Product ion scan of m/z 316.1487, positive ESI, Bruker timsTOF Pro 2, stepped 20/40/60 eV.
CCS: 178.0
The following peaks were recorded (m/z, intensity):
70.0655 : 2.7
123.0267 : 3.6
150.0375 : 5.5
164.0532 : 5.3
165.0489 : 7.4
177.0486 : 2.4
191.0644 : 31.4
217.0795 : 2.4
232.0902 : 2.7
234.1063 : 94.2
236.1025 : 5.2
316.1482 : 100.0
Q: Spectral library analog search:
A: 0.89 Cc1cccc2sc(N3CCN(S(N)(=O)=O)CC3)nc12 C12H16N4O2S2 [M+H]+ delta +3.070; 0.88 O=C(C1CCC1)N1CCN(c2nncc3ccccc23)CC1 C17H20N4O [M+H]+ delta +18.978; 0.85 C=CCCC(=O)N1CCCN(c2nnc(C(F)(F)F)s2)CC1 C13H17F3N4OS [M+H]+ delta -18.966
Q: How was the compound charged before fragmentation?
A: [M+H]+
Q: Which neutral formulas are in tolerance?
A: C15H26NO2PS (-2.4 ppm), C17H21N3OS (+2.8 ppm), C16H26ClNOS (-3.0 ppm), C14H19F2N3O3 (+6.3 ppm), C8H20F2N7O2P (+9.5 ppm); 35 CHNOPSFCl formulas within 10 ppm
Q: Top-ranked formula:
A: C17H21N3OS
Q: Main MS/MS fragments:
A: 234.1063 C12H16N3S+; 191.0644 C10H11N2S+; 165.0489 C8H9N2S+
Q: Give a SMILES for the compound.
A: Cc1cccc2nc(N3CCN(C(=O)C4CCC4)CC3)sc12
